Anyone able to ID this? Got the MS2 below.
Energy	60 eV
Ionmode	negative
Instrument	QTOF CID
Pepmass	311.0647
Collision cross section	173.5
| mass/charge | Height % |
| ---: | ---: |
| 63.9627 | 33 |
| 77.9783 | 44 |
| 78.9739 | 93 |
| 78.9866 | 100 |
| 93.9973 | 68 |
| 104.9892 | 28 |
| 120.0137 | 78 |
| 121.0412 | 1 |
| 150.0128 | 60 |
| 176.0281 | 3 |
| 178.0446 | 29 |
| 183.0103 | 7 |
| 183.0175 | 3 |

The [M-H]- assignment implies a neutral mass of 311.0647 + 1.0073 = 312.0720 Da.
72 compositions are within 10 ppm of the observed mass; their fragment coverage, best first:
C12H16N4O2S2 +1.6 ppm, 100%
C11H18ClFN2O3S +2.9 ppm, 100%
C9H14F2N4O4S +5.1 ppm, 100%
Candidate C12H16N4O2S2 preferred (+1.6 ppm, RDBE 7); candidates such as C9H14F2N4O4S achieve the same coverage only with more heteroatom kinds.
Identify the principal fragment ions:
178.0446 C8H8N3S-, loss of C4H7NO2S
150.0128 C6H4N3S-, loss of C6H11NO2S
120.0137 C3H6NO2S-, loss of C9H9N3S
93.9973 CH4NO2S-, loss of C11H11N3S
78.9866 CH3O2S-, loss of C11H12N4S
78.9739 HNO2S-, loss of C12H14N3S
77.9783 CH2O2S-, loss of C11H13N4S
63.9627 O2S-, loss of C12H15N4S
Compound: CS(=O)(=O)NC1CCN(c2ncnc3sccc23)CC1; Formula: C12H16N4O2S2
